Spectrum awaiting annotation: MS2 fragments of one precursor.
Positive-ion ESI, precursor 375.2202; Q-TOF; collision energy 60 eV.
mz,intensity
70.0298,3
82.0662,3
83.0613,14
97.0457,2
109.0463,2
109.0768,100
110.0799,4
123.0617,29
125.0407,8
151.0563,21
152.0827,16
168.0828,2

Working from [M+H]+: M = 375.2202 - 1.0073 = 374.2129 Da.
Taking C20H27FN4O2 from the 52 candidates at 10 ppm (+3.0 ppm error, RDBE 9).
Fragment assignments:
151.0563 C9H8FO+, loss of C11H20N4O
125.0407 C7H6FO+, loss of C13H22N4O
123.0617 C8H8F+, loss of C12H20N4O2
83.0613 C4H7N2+, loss of C16H21FN2O2
Assigned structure c1(F)cccc2c1CN(C(=O)NC(C)c1cn(C(C)(C)C)nc1C)CCO2; molecular formula C20H27FN4O2.
Some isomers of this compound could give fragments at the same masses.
